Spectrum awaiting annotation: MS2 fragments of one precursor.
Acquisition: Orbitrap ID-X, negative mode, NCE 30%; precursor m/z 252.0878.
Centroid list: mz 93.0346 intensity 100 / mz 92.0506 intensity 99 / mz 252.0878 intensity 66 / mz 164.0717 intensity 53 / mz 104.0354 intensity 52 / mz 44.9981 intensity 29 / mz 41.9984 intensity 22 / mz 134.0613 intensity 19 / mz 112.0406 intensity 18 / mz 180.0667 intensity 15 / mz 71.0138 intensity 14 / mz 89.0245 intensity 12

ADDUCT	[M-H]-
NEUTRAL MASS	253.0950
PRECURSOR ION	C12H14NO5-
FRAGMENTS	164.0717 C9H10NO2-; 104.0354 C3H6NO3-; 93.0346 C6H5O-
DIAGNOSTIC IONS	41.9984 = cyanate
FORMULA	C12H15NO5
RDBE	6
GROUPS	carboxylic acid; amide; alcohol; benzene ring
SMILES	CC(Oc1ccccc1)C(=O)NCC(O)C(=O)O
